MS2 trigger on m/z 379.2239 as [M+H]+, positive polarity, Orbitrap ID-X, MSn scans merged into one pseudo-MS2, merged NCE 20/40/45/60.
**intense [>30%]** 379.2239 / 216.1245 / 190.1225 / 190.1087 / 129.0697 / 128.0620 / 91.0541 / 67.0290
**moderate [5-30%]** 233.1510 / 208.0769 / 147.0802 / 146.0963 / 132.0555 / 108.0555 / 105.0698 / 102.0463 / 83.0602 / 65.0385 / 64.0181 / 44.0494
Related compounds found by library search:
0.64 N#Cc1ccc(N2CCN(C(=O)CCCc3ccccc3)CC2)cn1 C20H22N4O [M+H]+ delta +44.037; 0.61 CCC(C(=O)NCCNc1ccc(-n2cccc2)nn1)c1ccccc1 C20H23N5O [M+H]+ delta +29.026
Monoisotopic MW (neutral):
378.2168
Which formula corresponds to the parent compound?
C21H26N6O
Substructure-indicative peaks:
91.0541 = benzyl/tropylium
Resolved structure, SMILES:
Cc1nc(NCCNC(=O)CCCc2ccccc2)cc(-n2ccnc2C)n1
